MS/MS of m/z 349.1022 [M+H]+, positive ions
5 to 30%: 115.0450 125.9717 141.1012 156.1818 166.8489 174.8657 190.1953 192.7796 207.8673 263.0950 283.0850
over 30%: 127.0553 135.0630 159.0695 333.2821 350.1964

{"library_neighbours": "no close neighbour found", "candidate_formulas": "C12H20F3O6P (-0.1 ppm), C17H17FN2O3S (+1.5 ppm), C14H21ClF4OS (+3.3 ppm), C10H17F4N4O3P (-7.2 ppm), C10H22FN2O6PS (+8.3 ppm); 109 CHNOPSFCl formulas within 10 ppm", "formula": "C17H17FN2O3S", "groups": "amide, sulfonamide, benzene ring, aryl fluoride", "smiles": "NS(=O)(=O)Cc1cccc(NC(=O)C2CC2c2ccc(F)cc2)c1", "instrument": "Bruker timsTOF Pro 2", "collision_energy": "20/40/60 eV combined", "ccs": "193.0"}
